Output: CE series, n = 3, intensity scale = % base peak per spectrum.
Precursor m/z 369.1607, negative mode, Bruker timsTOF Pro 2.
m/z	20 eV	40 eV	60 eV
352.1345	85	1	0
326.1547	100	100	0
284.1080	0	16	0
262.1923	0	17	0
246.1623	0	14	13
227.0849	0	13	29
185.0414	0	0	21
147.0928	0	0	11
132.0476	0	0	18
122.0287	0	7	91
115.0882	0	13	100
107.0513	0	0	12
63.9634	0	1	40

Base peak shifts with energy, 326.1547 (C15H24N3O3S-) first, then 115.0882 (C5H11N2O-) at the top of the ramp.
Question: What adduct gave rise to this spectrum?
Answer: [M-H]-
Question: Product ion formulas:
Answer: 352.1345 C16H22N3O4S-; 326.1547 C15H24N3O3S-; 284.1080 C12H18N3O3S-; 227.0849 C10H15N2O2S-; 122.0287 C3H8NO2S-; 115.0882 C5H11N2O-; 63.9634 O2S-
Question: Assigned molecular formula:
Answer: C16H26N4O4S
Question: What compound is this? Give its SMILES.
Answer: CCCC(NC(N)=O)C(=O)NCc1cccc(S(=O)(=O)NC(C)C)c1
